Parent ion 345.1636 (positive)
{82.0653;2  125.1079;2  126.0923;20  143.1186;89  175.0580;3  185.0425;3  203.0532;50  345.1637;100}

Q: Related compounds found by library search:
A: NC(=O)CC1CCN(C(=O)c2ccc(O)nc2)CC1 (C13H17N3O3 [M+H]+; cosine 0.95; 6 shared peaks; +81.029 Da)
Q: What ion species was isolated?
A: [M+H]+
Q: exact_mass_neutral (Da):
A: 344.1558
Q: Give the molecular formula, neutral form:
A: C19H24N2O2S
Q: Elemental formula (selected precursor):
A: C19H25N2O2S+
Q: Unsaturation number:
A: 9
Q: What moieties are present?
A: amide; benzene ring; piperidine; thiophene
Q: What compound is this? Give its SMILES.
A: NC(=O)CC1CCN(C(=O)CCCc2csc3ccccc23)CC1
Q: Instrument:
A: Bruker timsTOF Pro 2
Q: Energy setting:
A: 20 eV
Q: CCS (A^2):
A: 177.2
